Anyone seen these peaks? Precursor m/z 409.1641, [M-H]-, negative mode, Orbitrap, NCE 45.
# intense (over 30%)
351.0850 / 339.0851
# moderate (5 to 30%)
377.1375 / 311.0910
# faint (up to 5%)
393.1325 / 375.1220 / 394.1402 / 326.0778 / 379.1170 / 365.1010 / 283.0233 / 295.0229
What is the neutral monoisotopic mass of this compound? 410.1729. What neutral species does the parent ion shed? CH4O (methanol) to 377.1375. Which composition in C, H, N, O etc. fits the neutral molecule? C24H26O6. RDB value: 12. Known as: Cratoxyarborenone E. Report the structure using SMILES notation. COc1c(O)cc2c(=O)c3c(O)cc(O)c(CC=C(C)C)c3oc2c1CC=C(C)C.
